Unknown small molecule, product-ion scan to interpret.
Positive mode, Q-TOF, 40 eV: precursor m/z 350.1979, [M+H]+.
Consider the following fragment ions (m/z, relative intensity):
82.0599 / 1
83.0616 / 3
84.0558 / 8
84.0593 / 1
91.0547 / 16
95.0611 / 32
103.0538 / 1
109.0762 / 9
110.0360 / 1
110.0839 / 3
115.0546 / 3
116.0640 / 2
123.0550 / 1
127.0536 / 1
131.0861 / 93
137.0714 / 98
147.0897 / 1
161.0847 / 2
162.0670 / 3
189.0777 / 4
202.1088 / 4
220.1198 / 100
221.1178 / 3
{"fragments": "220.1198 C10H14N5O+, 189.0777 C9H9N4O+, 137.0714 C7H9N2O+, 131.0861 C10H11+, 109.0762 C6H9N2+, 95.0611 C5H7N2+, 91.0547 C7H7+, 84.0558 C3H6N3+", "formula": "C20H23N5O", "smiles": "Cn1cncc1CCC(=O)Nc1ccnn1C1CCCc2ccccc21"}
